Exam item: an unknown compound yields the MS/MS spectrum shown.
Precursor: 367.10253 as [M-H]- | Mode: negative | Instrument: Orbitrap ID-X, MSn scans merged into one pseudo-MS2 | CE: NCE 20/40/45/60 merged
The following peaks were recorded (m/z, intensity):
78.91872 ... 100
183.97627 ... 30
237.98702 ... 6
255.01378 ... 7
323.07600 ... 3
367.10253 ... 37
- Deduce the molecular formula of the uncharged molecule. C17H25BrN2O2
- Predicted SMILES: C1CC(C(C)O)CN(C(C)C(=O)Nc2ccc(Br)c(C)c2)C1
